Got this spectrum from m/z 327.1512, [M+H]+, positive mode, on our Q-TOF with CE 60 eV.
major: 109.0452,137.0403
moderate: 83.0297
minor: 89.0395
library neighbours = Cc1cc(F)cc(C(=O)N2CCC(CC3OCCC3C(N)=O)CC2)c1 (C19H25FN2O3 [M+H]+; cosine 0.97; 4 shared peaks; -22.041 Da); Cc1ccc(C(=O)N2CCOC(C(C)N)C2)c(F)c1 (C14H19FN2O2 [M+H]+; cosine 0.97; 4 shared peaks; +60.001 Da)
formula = C19H19FN2O2
smiles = Cc1ccc(F)c(C(=O)N2CCC(C(N)=O)(c3ccccc3)C2)c1
